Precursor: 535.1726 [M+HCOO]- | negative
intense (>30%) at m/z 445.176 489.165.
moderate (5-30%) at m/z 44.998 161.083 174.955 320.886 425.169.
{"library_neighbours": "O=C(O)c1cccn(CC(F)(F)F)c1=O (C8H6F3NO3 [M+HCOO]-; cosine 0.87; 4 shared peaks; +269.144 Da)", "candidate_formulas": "C18H28F2N8O2S2 (-0.1 ppm), C23H22F4N6O2 (+0.7 ppm), C16H29ClF2N6O7 (-2.1 ppm); 186 CHNOPSFCl formulas within 5 ppm", "formula": "C23H22F4N6O2", "fragments": "489.165 C23H21F4N6O2-, 445.176 C22H21F4N6-, 44.998 CHO2-", "class": "Bipyridines and oligopyridines", "smiles": "Cc1cc(C(C)Nc2nccc(N3C(=O)OCC3C(C)F)n2)ncc1-c1ccnc(C(F)(F)F)c1", "instrument": "Orbitrap ID-X, MSn scans merged into one pseudo-MS2", "collision_energy": "stepped or merged NCE 15/20/40/60"}
